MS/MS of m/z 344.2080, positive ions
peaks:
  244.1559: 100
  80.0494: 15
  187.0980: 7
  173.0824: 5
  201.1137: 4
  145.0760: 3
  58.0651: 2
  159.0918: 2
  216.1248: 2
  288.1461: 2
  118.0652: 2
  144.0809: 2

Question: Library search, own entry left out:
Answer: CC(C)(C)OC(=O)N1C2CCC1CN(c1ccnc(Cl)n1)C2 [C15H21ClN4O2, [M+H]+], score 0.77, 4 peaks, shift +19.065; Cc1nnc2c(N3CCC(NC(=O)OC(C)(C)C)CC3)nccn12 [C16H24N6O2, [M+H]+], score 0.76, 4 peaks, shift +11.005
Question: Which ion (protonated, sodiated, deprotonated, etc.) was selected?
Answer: [M+H]+
Question: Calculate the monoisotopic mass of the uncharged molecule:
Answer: 343.2008
Question: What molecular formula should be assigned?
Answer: C18H25N5O2
Question: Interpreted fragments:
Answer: 244.1559 C13H18N5+; 201.1137 C11H13N4+; 187.0980 C10H11N4+; 173.0824 C9H9N4+; 80.0494 C5H6N+
Question: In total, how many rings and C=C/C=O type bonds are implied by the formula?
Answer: 9
Question: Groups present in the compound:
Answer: carbamate; pyridine; pyrazole
Question: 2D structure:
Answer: c1c(N2CCCN(C(=O)OC(C)(C)C)CC2)n[nH]c1-c1ccncc1
Question: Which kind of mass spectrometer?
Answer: Orbitrap ID-X
Question: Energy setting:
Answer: NCE 60
